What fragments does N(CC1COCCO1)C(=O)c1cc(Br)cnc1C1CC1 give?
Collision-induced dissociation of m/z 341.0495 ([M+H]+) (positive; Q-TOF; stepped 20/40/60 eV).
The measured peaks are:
strong (>30%): 117.0580 223.9710 341.0501
medium (5-30%): 89.0393 90.0470 116.0501 145.0530 194.9684 195.9764 252.9973
weak (<5%): 144.0451
